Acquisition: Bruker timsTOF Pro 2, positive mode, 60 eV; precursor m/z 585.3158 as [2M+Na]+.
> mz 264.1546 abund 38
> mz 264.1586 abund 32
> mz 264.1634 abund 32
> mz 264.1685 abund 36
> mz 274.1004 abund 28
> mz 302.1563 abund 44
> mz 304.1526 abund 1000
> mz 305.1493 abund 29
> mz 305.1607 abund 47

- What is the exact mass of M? 281.1627
- Formula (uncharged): C15H23NO4
- Structure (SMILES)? C(C)c1cc(C(=O)N2CC(OC)CC2CO)oc1CC
